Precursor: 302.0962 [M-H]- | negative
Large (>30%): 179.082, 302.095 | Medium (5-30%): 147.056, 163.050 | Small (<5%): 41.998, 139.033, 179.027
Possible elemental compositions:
C14H19ClFNO3 (-0.9 ppm), C10H17F4N3OS (+2.1 ppm), C15H17N3O2S (-2.2 ppm), C10H20F2NO5P (-4.1 ppm); 21 CHNOPSFCl formulas within 5 ppm
Chemical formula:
C15H17N3O2S
Composition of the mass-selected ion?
C15H16N3O2S-
Fragmentation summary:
179.082 C9H11N2O2-; 179.027 C8H7N2OS-; 163.050 C8H7N2O2-; 147.056 C8H7N2O-
Marker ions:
41.998 = cyanate
Annotated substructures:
amide; methoxy; aniline nitrogen; benzene ring; thiophene
Q: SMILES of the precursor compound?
COc1ccccc1NCC(=O)NN=Cc1sccc1C
Structure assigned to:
2-(2-methoxyanilino)-N'-[(3-methylthien-2-yl)methylene]acetohydrazide
Instrument:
Orbitrap ID-X
Collision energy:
NCE 20
